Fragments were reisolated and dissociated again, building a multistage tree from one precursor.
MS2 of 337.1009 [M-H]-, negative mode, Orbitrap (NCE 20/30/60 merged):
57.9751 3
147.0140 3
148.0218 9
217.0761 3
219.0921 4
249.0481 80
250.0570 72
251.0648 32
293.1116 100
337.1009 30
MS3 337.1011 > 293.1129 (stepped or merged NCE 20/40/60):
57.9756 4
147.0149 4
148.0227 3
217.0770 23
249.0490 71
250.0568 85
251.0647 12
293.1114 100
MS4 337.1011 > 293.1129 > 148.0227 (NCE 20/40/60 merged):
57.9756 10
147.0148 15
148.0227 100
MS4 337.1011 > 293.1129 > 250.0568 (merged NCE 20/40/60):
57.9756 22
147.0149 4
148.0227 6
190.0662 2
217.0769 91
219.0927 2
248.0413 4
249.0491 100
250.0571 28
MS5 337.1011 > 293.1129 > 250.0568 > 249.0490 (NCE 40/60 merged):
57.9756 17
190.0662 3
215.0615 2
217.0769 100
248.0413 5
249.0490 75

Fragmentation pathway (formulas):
C19H17N2O2S- -(CO2)-> C18H17N2S- -(C3H7)-> C15H10N2S- -(H)-> C15H9N2S-
FORMULA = C19H18N2O2S
SMILES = CCC(Sc1nc(-c2ccccc2)c(-c2ccccc2)[nH]1)C(=O)O
NAME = 2-[(4,5-diphenyl-1H-imidazol-2-yl)sulfanyl]butanoic acid
